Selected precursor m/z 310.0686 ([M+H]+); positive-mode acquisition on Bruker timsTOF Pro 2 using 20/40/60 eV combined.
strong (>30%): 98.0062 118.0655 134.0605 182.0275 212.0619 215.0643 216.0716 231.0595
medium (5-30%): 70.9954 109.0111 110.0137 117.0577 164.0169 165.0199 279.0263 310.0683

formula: C13H15N3O2S2
smiles: CNS(=O)(=O)c1ccc2c(c1)CCN2Cc1cscn1
